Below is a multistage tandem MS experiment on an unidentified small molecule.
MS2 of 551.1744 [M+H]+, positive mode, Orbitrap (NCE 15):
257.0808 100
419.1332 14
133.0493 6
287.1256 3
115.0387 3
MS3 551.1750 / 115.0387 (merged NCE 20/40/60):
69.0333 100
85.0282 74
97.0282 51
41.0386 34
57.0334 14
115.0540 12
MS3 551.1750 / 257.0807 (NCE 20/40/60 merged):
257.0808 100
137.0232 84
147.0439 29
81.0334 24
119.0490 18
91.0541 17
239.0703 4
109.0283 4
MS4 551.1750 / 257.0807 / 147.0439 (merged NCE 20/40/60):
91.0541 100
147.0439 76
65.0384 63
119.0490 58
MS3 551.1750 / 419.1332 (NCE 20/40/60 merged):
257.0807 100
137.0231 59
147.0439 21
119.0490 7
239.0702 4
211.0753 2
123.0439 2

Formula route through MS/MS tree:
C26H31O13+, minus C21H24O10 gives C5H7O3+
C26H31O13+, minus C11H18O9 gives C15H13O4+, minus C6H6O2 gives C9H7O2+
C26H31O13+, minus C5H8O4 gives C21H23O9+
{"formula": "C26H30O13", "class": "Phenylpropanoids and polyketides / Flavonoids", "smiles": "O=C(C=Cc1ccc(OC2OC(CO)C(O)C(O)C2OC2OCC(O)(CO)C2O)cc1)c1ccc(O)cc1O", "name": "Isoliquiritin apioside", "main_genus": "Glycyrrhiza"}
